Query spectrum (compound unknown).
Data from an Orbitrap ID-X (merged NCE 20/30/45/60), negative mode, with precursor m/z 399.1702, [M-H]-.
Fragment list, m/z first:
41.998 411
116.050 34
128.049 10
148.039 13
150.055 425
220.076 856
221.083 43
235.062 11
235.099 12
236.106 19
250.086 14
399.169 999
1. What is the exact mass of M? 400.1787
2. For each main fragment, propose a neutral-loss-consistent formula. 221.083 C15H11NO-, 220.076 C15H10NO-, 150.055 C8H8NO2-, 116.050 C8H6N-, 41.998 CNO-
3. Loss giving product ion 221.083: C10H12NO2
4. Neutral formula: C25H24N2O3
5. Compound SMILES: O(C)c1cccc(C(=O)NCC(c2ccc(OC)cc2)c2c[nH]c3ccccc23)c1
